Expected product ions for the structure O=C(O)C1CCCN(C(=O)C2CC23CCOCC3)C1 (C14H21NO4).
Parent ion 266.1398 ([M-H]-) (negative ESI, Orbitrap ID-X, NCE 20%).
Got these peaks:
S (over 30%) at m/z 266.1390 [C14H20NO4-].
M (5 to 30%) at m/z 222.1495 [C13H20NO2-].
